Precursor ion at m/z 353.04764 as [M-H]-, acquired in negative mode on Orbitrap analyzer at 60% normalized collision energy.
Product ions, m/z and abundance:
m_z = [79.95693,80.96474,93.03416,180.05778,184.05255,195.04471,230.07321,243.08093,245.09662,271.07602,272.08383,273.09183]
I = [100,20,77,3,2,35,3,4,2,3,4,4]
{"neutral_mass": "354.0562", "precursor_ion": "C19H13O5S-", "fragments": "195.04471 C13H7O2-; 93.03416 C6H5O-; 79.95693 O3S-", "diagnostic_ions": "79.95693 = SO3 radical anion", "formula": "C19H14O5S", "rdbe": "13", "groups": "ketone; phenol; sulfonic acid; benzene ring", "smiles": "O=C1C=CC(=C(c2ccc(O)cc2)c2ccccc2S(=O)(=O)O)C=C1"}
